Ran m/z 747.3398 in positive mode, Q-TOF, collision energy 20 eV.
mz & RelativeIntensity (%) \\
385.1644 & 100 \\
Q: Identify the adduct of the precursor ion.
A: [2M+Na]+
Q: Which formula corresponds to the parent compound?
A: C21H22N4O2
Q: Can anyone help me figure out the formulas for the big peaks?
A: 385.1644 C21H22N4NaO2+
